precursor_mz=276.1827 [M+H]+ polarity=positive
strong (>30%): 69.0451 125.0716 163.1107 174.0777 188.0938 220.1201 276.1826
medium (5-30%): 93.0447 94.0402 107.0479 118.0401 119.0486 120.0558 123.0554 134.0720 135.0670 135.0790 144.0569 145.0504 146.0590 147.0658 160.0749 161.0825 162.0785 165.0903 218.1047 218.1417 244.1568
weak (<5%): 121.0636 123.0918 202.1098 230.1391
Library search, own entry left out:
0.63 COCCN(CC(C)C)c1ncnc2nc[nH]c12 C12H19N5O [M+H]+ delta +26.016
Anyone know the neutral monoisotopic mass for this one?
275.1746
Molecular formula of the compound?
C14H21N5O
Annotated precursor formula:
C14H22N5O+
Major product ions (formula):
220.1201 C10H14N5O+, 218.1047 C10H12N5O+, 188.0938 C9H10N5+, 174.0777 C8H8N5+, 165.0903 C8H11N3O+, 162.0785 C7H8N5+, 147.0658 C7H7N4+, 69.0451 C3H5N2+
RDB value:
7
Suggested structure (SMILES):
COCCN(CC(C)C)c1cc(-n2ccnc2)ncn1
Instrument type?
Bruker timsTOF Pro 2
CE:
40 eV
CCS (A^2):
170.2
